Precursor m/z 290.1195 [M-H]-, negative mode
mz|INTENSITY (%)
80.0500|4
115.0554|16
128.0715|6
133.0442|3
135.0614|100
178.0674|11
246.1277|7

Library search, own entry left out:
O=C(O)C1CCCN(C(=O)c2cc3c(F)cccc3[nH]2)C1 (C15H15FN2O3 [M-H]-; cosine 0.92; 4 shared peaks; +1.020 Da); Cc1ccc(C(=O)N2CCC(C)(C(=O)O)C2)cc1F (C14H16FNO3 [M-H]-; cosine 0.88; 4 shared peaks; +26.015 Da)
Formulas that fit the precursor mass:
C12H17N7S (+0.6 ppm), C16H18FNO3 (-1.0 ppm), C12H14FN7O (+8.2 ppm), C10H20F3NO5 (-8.9 ppm); 24 CHNOPSFCl formulas within 10 ppm
Assigned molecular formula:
C16H18FNO3
NEUTRAL_LOSSES:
CO2 (carbon dioxide) to 246.1277
Compute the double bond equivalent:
8
Please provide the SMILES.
CC1(C(=O)O)CCN(C(=O)C2CC2c2cccc(F)c2)C1
MS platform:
Bruker timsTOF Pro 2
Energy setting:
40 eV
CCS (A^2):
178.7
